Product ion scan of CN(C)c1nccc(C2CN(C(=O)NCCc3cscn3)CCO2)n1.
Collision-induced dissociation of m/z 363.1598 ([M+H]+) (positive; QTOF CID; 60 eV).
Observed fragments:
[112.0226,100] (C5H6NS+), [138.1034,30] (C7H12N3+), [85.0116,20], [136.0882,15] (C7H10N3+), [166.0986,11] (C8H12N3O+),
[155.0283,10] (C6H7N2OS+), [164.0828,6] (C8H10N3O+), [95.0608,5] (C5H7N2+)
